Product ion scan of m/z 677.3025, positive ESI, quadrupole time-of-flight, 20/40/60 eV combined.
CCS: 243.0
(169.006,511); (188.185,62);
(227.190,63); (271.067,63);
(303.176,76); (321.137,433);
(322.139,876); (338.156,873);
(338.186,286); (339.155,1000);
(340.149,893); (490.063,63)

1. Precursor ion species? [2M+Na]+
2. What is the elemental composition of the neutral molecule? C18H21N3O3
3. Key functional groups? lactam; methoxy; benzene ring
4. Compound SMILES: COC1(c2noc(-c3ccc(N4CCCCC4=O)cc3)n2)CCC1
